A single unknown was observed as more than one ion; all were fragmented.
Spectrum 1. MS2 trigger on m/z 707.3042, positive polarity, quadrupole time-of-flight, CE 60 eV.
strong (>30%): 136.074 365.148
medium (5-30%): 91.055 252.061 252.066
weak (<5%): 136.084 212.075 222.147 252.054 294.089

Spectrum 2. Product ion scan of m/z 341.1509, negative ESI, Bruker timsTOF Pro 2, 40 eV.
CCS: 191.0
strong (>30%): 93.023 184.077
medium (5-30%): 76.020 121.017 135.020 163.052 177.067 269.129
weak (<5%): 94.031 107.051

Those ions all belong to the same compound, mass 342.1575 from 707.3042 as [2M+Na]+, 342.1582 from 341.1509 as [M-H]-.
Q: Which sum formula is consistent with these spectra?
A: C19H22N2O4
Q: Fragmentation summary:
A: from the [M-H]- precursor, 269.129 C16H17N2O2-; 184.077 C12H10NO-; 177.067 C9H9N2O2-; 121.017 C6H3NO2-; 93.023 C5H3NO-
Q: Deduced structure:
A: CC(C)N(CCC(=O)O)C(=O)c1ccc(OCc2ccccc2)nc1
